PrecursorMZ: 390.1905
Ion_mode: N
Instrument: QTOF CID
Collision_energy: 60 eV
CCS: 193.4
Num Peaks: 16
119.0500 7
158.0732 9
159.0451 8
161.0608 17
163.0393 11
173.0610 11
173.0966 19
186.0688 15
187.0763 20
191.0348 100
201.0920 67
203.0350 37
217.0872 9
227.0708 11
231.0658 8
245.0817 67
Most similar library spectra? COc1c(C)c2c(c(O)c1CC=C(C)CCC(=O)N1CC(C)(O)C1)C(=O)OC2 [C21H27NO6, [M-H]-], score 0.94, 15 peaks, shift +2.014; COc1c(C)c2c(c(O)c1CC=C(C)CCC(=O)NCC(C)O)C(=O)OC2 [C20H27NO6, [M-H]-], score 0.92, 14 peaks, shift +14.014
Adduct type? [M-H]-
MolecularFormula: C21H29NO6
Elucidated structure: C(Cc1c(O)c2c(c(C)c1OC)COC2=O)=C(C)CCC(=O)NCC(C)(C)O
